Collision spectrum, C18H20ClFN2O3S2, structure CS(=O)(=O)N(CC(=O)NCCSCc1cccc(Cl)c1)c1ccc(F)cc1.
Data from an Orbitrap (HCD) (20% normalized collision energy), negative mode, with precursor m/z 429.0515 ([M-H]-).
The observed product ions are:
78.985 | 100
156.987 | 17
63.962 | 11
351.071 | 9
193.077 | 5
245.038 | 2
271.054 | 2
